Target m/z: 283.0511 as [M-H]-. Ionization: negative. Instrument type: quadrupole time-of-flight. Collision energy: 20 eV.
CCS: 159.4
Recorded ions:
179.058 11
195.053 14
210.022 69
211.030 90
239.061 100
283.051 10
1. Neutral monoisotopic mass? 284.0579
2. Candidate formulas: C18H8N2O2 (-0.7 ppm), C10H12N4O4S (+1.6 ppm), C8H14F2N4OS2 (+2.3 ppm), C7H10F2N4O6 (+5.4 ppm); 47 CHNOPSFCl formulas within 10 ppm
3. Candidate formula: C10H12N4O4S
4. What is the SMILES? CC(Sc1nc2c([nH]1)c(=O)n(C)c(=O)n2C)C(=O)O
5. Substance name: 2-[(1,3-dimethyl-2,6-dioxo-2,3,6,7-tetrahydro-1H-purin-8-yl)sulfanyl]propanoic acid
